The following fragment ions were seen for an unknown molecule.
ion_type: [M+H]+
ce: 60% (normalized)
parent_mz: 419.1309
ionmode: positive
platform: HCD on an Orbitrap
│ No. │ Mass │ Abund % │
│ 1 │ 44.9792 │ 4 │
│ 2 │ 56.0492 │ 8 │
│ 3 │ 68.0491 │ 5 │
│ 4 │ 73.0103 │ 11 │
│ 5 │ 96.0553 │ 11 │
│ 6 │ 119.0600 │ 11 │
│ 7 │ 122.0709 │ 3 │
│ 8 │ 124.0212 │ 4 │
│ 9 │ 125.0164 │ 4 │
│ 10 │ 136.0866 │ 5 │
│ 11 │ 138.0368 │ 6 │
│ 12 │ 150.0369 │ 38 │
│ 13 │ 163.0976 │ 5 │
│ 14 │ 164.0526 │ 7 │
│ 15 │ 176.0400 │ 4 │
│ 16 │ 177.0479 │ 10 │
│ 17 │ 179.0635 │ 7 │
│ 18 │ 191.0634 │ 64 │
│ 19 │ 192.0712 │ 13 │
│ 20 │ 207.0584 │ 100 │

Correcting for [M+H]+, the parent compound comes out at 419.1309 - 1.0073 = 418.1236 Da.
105 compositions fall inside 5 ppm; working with C18H22N6O2S2 (-2.3 ppm; RDBE 11).
Assign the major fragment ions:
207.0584 C10H11N2OS+, loss of C8H12N4OS
192.0712 C10H12N2S+, loss of C8H11N4O2S
191.0634 C10H11N2S+, loss of C8H12N4O2S
179.0635 C9H11N2S+, loss of C9H12N4O2S
177.0479 C9H9N2S+, loss of C9H14N4O2S
119.0600 C7H7N2+, loss of C11H16N4O2S2
96.0553 C4H6N3+, loss of C14H17N3O2S2
68.0491 C4H6N+, loss of C14H17N5O2S2
56.0492 C3H6N+, loss of C15H17N5O2S2
Structural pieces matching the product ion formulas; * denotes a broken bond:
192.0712 *c1cc(-c2nc(C)cs2)n(C)c1C
191.0634 *c1cc(-c2nc(C)cs2)n(C)c1C
96.0553 *N(*)c1ncccn1
Assigned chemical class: Diazinanes / Piperazines
These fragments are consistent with 2-(4-{[1,2-dimethyl-5-(4-methyl-1,3-thiazol-2-yl)-1H-pyrrol-3-yl]sulfonyl}piperazin-1-yl)pyrimidine, C18H22N6O2S2 (Cc1csc(-c2cc(S(=O)(=O)N3CCN(c4ncccn4)CC3)c(C)n2C)n1).
